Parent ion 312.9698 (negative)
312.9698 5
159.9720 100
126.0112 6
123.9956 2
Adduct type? [M-H]-. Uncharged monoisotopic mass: 313.9780. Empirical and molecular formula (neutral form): C13H9Cl3N2O. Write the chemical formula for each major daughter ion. 159.9720 C6H4Cl2N-, 126.0112 C6H5ClN-. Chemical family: Benzene and substituted derivatives / Halobenzenes. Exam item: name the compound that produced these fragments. Triclocarban. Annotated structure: c1c(NC(=O)Nc2ccc(Cl)cc2)ccc(Cl)c1Cl. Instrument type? Orbitrap ID-X. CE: stepped or merged NCE 15/20/60.
